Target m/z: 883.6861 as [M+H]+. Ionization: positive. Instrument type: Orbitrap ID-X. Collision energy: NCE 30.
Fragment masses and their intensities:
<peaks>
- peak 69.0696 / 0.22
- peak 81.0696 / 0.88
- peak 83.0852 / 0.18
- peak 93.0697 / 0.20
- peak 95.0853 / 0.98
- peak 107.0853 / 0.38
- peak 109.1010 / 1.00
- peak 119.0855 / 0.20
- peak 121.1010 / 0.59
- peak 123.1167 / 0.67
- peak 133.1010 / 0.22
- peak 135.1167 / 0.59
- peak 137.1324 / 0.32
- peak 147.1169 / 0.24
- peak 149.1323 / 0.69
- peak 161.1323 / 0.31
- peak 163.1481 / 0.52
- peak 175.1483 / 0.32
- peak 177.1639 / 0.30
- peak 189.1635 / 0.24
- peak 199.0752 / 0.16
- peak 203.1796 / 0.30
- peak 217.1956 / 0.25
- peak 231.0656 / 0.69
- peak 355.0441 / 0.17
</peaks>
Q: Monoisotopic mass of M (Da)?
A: 882.6796
Q: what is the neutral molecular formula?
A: C51H94O11
Q: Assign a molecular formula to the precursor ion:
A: C51H95O11+
Q: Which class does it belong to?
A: Polyterpenoids
Q: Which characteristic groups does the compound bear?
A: alcohol, glycoside, prenyl
Q: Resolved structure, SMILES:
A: CC(C)=CCCC(C)(O)CCCC(C)(O)CCCC(C)(O)CCCC(C)(O)CCCC(C)(O)CCCC(C)=CCCC(C)=CCCC(C)=CCOC1OC(CO)C(O)C(O)C1O
